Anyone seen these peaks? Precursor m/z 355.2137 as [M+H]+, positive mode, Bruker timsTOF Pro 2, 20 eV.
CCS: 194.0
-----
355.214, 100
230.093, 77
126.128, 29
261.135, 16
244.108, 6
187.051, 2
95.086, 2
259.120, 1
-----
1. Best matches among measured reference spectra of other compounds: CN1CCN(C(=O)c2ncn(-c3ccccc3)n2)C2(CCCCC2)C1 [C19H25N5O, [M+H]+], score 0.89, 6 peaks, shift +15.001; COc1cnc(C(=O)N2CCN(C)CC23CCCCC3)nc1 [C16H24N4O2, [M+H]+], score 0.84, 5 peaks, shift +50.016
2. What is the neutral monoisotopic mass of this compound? 354.2056
3. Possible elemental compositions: C15H29F3N4S (-0.2 ppm), C18H31N2O3P (-2.3 ppm), C20H26N4O2 (+2.4 ppm), C16H31FO7 (+2.9 ppm), C17H30ClF3N2 (+4.1 ppm); 38 CHNOPSFCl formulas within 10 ppm
4. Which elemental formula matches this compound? C20H26N4O2
5. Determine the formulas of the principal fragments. 261.135 C13H17N4O2+; 244.108 C13H14N3O2+; 230.093 C12H12N3O2+; 126.128 C8H16N+
6. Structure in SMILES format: Cc1nnc(-c2ccc(C(=O)N3CCN(C)CC34CCCCC4)cc2)o1
